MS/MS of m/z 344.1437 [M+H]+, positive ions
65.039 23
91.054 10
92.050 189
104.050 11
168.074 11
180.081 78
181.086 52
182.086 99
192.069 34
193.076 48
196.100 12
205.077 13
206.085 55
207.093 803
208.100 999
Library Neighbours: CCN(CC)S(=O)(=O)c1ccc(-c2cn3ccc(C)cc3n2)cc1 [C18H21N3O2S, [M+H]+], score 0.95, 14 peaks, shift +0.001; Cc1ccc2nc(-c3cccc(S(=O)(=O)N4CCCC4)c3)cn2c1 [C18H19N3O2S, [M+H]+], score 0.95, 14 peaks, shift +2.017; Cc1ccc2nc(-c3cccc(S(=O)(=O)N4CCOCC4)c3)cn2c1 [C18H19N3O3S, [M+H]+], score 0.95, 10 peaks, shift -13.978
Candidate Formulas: C18H21N3O2S (+2.8 ppm), C10H20ClF2N7O2 (+8.5 ppm), C17H20F3NO3 (-9.0 ppm), C15H23Cl2N5 (+9.8 ppm); 61 CHNOPSFCl formulas within 10 ppm
Formula: C18H21N3O2S
Fragments: 208.100 C14H12N2+; 207.093 C14H11N2+; 206.085 C14H10N2+; 193.076 C13H9N2+; 192.069 C13H8N2+
Smiles: C(C)N(CC)S(=O)(=O)c1ccc(-c2cn3cc(C)ccc3n2)cc1
Instrument: Bruker timsTOF Pro 2
Collision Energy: 60 eV
Ccs: 188.9
